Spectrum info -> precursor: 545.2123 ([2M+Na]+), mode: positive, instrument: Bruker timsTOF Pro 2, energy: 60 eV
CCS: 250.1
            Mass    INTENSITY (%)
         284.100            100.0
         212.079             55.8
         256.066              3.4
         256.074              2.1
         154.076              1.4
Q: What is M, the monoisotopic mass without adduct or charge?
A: 261.1113
Q: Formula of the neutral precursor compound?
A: C13H15N3O3
Q: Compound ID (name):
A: ethyl 5-amino-1-(4-methoxyphenyl)-1H-imidazole-4-carboxylate
Q: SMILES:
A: CCOC(=O)c1ncn(-c2ccc(OC)cc2)c1N
